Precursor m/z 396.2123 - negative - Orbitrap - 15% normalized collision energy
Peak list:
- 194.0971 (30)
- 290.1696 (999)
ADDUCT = [M-H]-
NEUTRAL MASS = 397.2188
CANDIDATE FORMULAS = C17H30F3N3O4 (+1.9 ppm), C23H31N3OS (+2.0 ppm), C28H28FN (-2.5 ppm); 24 CHNOPSFCl formulas within 5 ppm
FORMULA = C23H31N3OS
FRAGMENTS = 290.1696 C16H24N3S-
SMILES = CN(C)C1CCCCC1NC(=S)NC(c1ccccc1)C(O)c1ccccc1
